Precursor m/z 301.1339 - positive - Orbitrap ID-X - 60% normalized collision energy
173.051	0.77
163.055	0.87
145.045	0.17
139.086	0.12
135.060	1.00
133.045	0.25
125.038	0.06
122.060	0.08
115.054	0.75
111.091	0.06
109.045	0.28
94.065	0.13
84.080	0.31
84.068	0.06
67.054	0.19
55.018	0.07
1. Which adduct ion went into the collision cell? [M+H]+
2. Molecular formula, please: C17H17FN2O2
3. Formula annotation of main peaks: 163.055 C10H8FO+, 135.060 C9H8F+, 133.045 C9H6F+, 115.054 C9H7+, 109.045 C7H6F+
4. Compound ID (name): 2-(4-fluorophenyl)-N-(4,5,6,7-tetrahydro-1,2-benzoxazol-3-yl)cyclopropane-1-carboxamide
5. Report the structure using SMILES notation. O=C(Nc1noc2c1CCCC2)C1CC1c1ccc(F)cc1
